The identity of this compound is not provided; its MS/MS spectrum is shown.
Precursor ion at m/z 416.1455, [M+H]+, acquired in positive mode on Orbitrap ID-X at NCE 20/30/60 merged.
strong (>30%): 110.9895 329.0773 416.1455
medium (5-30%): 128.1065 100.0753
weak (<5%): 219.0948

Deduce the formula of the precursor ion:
C21H26N3O2S2+
Which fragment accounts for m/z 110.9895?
C5H3OS+
Losses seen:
C4H9NO (morpholine) to 329.0773
Characteristic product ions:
100.0753 = methylene-morpholinium
Elemental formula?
C21H25N3O2S2
Deduced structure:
CCc1ccc2nc(N(CCCN3CCOCC3)C(=O)c3cccs3)sc2c1
